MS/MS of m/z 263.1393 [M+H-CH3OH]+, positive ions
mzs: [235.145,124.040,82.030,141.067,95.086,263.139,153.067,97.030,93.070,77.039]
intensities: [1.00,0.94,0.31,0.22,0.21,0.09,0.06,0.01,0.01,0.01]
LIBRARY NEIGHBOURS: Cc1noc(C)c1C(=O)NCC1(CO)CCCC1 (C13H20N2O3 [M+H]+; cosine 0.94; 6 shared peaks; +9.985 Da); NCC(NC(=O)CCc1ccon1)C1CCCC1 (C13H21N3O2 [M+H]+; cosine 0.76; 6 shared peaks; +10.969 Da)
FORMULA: C15H22N2O4
FRAGMENTS: 235.145 C13H19N2O2+; 124.040 C6H6NO2+; 82.030 C4H4NO+
GROUPS: ester, amide, methoxy
SMILES: COC(=O)C1(CNC(=O)c2c(C)noc2C)CCCCC1
INSTRUMENT: Bruker timsTOF Pro 2
COLLISION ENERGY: 20/40/60 eV combined
CCS: 169.4
